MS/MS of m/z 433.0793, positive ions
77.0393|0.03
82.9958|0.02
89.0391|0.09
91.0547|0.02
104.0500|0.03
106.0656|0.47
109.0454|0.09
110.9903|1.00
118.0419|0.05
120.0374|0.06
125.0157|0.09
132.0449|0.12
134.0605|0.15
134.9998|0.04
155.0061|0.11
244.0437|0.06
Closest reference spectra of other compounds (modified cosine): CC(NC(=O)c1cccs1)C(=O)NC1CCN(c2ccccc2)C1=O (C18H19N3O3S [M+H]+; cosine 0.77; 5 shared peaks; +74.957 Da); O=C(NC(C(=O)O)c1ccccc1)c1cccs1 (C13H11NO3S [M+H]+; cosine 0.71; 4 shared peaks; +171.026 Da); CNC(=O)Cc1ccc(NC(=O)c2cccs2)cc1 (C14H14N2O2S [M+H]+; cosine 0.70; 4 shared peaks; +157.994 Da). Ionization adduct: [M+H]+. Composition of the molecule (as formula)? C21H18ClFN2O3S. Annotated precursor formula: C21H19ClFN2O3S+. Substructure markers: 125.0157 = chlorobenzyl, 109.0454 = fluorobenzyl, 91.0547 = benzyl/tropylium. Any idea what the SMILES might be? c1cc(CNC(=O)c2cccs2)ccc1C(=O)NC(CO)c1ccc(Cl)c(F)c1. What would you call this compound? N-[(4-{[1-(4-chloro-3-fluorophenyl)-2-hydroxyethyl]carbamoyl}phenyl)methyl]thiophene-2-carboxamide. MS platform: Bruker timsTOF Pro 2. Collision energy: 60 eV. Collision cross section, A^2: 213.3.
